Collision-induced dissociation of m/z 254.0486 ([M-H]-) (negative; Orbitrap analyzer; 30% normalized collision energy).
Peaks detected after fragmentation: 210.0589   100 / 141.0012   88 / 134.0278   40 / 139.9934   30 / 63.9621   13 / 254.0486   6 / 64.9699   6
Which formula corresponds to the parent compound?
C11H13NO4S
Give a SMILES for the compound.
O=C(O)c1ccc(S(=O)(=O)N2CCCC2)cc1
